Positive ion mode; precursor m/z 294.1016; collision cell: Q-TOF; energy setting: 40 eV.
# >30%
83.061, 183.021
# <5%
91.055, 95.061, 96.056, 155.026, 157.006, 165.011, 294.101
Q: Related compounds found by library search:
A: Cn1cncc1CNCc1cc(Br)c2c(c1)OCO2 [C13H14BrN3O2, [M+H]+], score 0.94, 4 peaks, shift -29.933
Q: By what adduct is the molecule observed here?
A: [M+H]+
Q: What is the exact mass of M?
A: 293.0931
Q: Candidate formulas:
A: C7H16ClN9S (+1.8 ppm), C14H16ClN3O2 (+4.2 ppm), C13H16N3O3P (+4.8 ppm), C9H17Cl2N7 (+7.1 ppm); 37 CHNOPSFCl formulas within 10 ppm
Q: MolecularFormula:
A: C14H16ClN3O2
Q: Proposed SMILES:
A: c1c(CNCc2cncn2C)cc2c(c1Cl)OCCO2
